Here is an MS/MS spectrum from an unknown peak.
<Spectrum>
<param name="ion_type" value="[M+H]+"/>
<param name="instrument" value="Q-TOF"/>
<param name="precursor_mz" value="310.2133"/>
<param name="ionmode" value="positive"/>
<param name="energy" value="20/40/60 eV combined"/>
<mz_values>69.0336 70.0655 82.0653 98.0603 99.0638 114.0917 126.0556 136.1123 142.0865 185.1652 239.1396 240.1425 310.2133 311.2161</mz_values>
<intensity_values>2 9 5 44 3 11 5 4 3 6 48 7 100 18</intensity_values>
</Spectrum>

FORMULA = C16H27N3O3
SMILES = COC1CC(CN2CCCC2)N(C(=O)CN2CCCC2=O)C1
